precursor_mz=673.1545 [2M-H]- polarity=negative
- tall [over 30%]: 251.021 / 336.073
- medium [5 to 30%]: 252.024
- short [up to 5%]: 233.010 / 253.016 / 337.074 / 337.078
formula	C13H15ClF3N3O2
precursor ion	C26H29Cl2F6N6O4-
instrument	Bruker timsTOF Pro 2
collision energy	stepped 20/40/60 eV
ccs	250.5
